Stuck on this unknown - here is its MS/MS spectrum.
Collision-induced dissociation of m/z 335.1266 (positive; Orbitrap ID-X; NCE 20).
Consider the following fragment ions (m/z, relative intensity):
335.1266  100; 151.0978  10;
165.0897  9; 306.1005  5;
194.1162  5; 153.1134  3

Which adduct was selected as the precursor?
[M+H]+
Monoisotopic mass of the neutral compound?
334.1197
Formula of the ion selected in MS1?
C16H20ClN4O2+
Give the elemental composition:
C16H19ClN4O2
Contained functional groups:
amide; secondary amine; benzene ring; pyrrolidine; pyrazole; aryl chloride
Top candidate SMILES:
Cc1cc(Cl)ccc1OCC(=O)Nc1cn[nH]c1C1CCNC1
